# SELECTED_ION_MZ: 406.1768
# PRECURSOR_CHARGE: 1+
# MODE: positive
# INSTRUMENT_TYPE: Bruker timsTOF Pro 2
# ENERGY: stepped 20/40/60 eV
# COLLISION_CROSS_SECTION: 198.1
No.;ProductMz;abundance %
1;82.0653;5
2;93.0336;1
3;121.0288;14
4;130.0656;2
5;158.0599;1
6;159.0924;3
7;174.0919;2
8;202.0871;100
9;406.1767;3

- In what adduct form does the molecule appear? [M+H]+
- Formula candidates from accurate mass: C17H29Cl2N5O2 (-0.8 ppm), C23H23N3O4 (+1.6 ppm), C14H30Cl2FN5O3 (-3.6 ppm), C12H23N9O7 (-6.2 ppm); 121 CHNOPSFCl formulas within 10 ppm
- Anyone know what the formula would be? C23H23N3O4
- Assign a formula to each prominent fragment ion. 202.0871 C12H12NO2+, 82.0653 C5H8N+
- What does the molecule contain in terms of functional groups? carboxylic acid, amide, lactam, benzene ring, indole
- Any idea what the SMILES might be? O=C(NC(Cc1c[nH]c2ccccc12)C(=O)O)c1ccc(N2CCCCC2=O)cc1
